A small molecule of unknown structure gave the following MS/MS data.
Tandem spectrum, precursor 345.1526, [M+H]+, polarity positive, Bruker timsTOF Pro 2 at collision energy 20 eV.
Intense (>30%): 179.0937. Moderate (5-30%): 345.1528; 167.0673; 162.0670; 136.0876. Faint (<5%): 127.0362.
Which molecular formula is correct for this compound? C18H18F2N4O
Canonical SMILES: O=C(Nc1ccc(C2CC2)nn1)NC1(c2c(F)cccc2F)CCC1
